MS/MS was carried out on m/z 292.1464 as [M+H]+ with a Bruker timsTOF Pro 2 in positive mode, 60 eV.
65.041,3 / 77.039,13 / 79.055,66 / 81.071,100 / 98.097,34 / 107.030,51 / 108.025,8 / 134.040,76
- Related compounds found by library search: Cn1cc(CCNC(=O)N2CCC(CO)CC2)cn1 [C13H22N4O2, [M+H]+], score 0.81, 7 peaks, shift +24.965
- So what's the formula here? C15H18FN3O2
- Annotate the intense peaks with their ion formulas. 134.040 C8H5FN+, 107.030 C7H4F+, 98.097 C6H12N+, 81.071 C6H9+, 79.055 C6H7+
- Characteristic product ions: 77.039 = phenyl
- Give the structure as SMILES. N#Cc1ccc(F)c(CNC(=O)NC2CCCCC2O)c1
